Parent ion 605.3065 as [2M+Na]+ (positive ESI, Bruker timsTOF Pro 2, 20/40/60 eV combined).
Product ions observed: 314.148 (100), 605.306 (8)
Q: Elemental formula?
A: C15H21N3O3
Q: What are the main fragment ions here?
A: 314.148 C15H21N3NaO3+
